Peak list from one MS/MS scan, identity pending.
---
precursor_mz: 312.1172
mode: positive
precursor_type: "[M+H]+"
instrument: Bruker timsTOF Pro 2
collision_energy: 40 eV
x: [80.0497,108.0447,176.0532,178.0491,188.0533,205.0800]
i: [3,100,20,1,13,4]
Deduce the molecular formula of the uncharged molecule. C17H17N3OS
Structure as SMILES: Cc1[nH]ccc1C(=O)NCCc1csc(-c2ccccc2)n1
